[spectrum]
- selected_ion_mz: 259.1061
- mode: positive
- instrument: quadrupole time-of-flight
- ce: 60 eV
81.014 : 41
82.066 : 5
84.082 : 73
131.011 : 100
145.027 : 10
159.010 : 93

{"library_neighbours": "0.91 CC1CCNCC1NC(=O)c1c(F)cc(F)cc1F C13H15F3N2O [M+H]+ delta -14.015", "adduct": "[M+H]+", "candidate_formulas": "C9H14F4N2O2 (-1.2 ppm), C9H15ClN6O (-3.0 ppm), C12H13F3N2O (+3.2 ppm), C14H14N2O3 (-6.3 ppm), C6H16ClFN6O2 (-7.4 ppm); 24 CHNOPSFCl formulas within 10 ppm", "formula": "C12H13F3N2O", "groups": "amide; secondary amine; benzene ring; piperidine; aryl fluoride", "smiles": "C1(NC(=O)c2ccc(F)c(F)c2F)CCCNC1", "name": "2,3,4-trifluoro-N-(piperidin-3-yl)benzamide"}
